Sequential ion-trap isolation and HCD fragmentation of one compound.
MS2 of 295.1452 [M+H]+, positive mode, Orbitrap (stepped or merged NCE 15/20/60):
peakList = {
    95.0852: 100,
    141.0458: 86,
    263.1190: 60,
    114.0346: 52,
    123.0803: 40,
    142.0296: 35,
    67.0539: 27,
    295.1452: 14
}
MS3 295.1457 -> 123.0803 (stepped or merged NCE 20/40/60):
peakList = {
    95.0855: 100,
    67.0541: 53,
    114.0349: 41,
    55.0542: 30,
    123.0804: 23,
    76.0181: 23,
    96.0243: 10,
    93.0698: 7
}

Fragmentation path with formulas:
C15H20FN2O3+ -(C7H9FN2O2)-> C8H11O+
Best-fit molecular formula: C15H19FN2O3. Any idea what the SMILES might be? COC(=O)C1CCCCC1(C)NC(=O)c1ccc(F)cn1.
